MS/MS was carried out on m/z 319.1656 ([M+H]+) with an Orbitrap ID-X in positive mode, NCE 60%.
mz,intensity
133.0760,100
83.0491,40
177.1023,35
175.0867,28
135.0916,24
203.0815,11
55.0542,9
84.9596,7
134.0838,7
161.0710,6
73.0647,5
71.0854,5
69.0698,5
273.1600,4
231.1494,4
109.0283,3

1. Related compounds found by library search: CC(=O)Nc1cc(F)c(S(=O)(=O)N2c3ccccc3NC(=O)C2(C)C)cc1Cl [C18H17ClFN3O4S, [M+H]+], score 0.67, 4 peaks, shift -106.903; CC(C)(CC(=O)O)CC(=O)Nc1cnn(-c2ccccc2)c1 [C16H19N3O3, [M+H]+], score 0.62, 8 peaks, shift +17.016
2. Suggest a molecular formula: C17H22N2O4
3. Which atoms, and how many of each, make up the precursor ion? C17H23N2O4+
4. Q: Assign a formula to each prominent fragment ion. 177.1023 C10H13N2O+, 175.0867 C10H11N2O+, 135.0916 C8H11N2+, 133.0760 C8H9N2+, 83.0491 C5H7O+
5. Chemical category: Indoles and derivatives
6. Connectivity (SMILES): CC(=O)N1CCc2cc(NC(=O)CC(C)(C)CC(=O)O)ccc21
